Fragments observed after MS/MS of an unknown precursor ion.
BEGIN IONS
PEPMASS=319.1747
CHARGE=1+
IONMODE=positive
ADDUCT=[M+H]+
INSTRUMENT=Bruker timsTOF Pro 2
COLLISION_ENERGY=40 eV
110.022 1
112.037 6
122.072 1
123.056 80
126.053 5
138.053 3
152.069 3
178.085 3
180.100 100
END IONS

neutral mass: 318.1667
precursor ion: C14H22F3N4O+
fragments: 180.100 C8H13F3N+; 138.053 C5H7F3N+; 126.053 C4H7F3N+; 123.056 C6H7N2O+; 112.037 C3H5F3N+
formula: C14H21F3N4O
rdbe: 5
groups: amide; tertiary amine; piperidine; pyrazole; trifluoromethyl
smiles: CCc1cc(C(=O)NCC2CCN(CC(F)(F)F)CC2)[nH]n1
